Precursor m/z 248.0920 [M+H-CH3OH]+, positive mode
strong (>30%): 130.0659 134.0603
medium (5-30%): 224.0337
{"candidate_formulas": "C14H17NO5 (+1.0 ppm), C9H18ClN5O3 (+4.0 ppm), C9H18ClF4N3 (-5.7 ppm), C12H16F3NO3 (+9.7 ppm), C13H18N3O2P (-9.8 ppm); 18 CHNOPSFCl formulas within 10 ppm", "formula": "C14H17NO5", "groups": "carboxylic acid, amide, methoxy, benzene ring, morpholine", "smiles": "COC(C(=O)N1CCOCC1C(=O)O)c1ccccc1", "instrument": "Bruker timsTOF Pro 2", "collision_energy": "60 eV", "ccs": "158.0"}
